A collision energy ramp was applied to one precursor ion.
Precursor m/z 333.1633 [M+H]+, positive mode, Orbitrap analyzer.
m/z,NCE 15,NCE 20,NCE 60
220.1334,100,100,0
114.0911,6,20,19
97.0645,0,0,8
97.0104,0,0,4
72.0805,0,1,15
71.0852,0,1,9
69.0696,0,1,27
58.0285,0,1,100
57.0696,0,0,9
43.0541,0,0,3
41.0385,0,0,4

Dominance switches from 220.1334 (C13H18NO2+) to 58.0285 (C2H4NO+) across the collision energy range.
Top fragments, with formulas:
220.1334 C13H18NO2+; 114.0911 C6H12NO+; 72.0805 C4H10N+; 58.0285 C2H4NO+
Chemical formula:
C18H24N2O2S
Structure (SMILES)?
N(C(=O)COc1ccc(CNCc2cccs2)cc1)C(C)(C)C
Compound:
N-(tert-butyl)-2-(4-{[(2-thienylmethyl)amino]methyl}phenoxy)acetamide
